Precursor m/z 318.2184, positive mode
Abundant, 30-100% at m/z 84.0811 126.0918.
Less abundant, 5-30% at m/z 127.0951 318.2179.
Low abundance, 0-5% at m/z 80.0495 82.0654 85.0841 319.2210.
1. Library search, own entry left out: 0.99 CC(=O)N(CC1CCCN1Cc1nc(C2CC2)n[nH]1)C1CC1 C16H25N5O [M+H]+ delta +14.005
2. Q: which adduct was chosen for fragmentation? [M+H]+
3. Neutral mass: 317.2103
4. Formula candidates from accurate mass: C15H28FN3O3 (-1.1 ppm), C18H27N3O2 (+2.5 ppm), C8H25F2N9O2 (+3.8 ppm), C13H28ClN7 (+5.2 ppm), C15H31N3O2S (-8.1 ppm); 12 CHNOPSFCl formulas within 10 ppm
5. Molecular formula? C18H27N3O2
6. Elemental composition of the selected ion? C18H28N3O2+
7. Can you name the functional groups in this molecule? amide; tertiary amine; pyridine; pyrrolidine
8. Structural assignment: CCOc1cccc(CN2CCCC2CN(C(C)=O)C2CC2)n1
9. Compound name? N-cyclopropyl-N-({1-[(6-ethoxypyridin-2-yl)methyl]pyrrolidin-2-yl}methyl)acetamide
10. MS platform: Bruker timsTOF Pro 2
11. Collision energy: stepped 20/40/60 eV
12. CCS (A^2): 174.1
